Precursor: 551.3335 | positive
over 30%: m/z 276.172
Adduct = [2M+H]+
Formula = C15H21N3O2
Fragments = 276.172 C15H22N3O2+
Instrument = Bruker timsTOF Pro 2
Collision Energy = 20 eV
Ccs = 232.7
